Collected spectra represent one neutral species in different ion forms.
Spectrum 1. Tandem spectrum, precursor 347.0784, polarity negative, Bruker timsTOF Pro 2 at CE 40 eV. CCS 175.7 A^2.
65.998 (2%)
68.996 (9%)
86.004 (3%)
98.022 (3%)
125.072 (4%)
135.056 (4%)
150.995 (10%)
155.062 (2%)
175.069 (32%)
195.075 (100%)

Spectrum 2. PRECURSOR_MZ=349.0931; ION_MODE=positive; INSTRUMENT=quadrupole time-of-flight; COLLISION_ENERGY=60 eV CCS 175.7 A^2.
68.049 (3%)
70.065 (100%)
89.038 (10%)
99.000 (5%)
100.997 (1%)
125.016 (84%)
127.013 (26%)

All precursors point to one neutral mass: 348.0857 from 347.0784 as [M-H]-; 348.0858 from 349.0931 as [M+H]+.
{"formula": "C15H16ClF3N2O2", "fragments": "from the [M-H]- precursor, 195.075 C7H10F3N2O-, 175.069 C7H9F2N2O-, 150.995 C8H4ClO-, 135.056 C7H7N2O-, 68.996 CF3-", "smiles": "O=C(NCC(F)(F)F)C1CCCN1C(=O)Cc1cccc(Cl)c1"}
